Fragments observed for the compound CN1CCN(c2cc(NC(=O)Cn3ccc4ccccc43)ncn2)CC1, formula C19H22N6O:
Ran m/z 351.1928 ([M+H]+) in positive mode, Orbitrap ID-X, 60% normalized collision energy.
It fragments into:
[130.065,100]
[136.050,3]
[137.082,24]
[149.082,11]
[163.098,3]
[177.077,7]
[206.140,5]
[234.135,8]
